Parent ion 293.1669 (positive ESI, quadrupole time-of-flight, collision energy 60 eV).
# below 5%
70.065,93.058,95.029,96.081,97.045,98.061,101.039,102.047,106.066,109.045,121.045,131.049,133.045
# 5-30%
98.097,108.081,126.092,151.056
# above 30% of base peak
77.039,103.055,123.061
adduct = [M+H]+
formula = C16H21FN2O2
smiles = CN1CCC(C(=O)NC2CCOc3c(F)cccc32)CC1
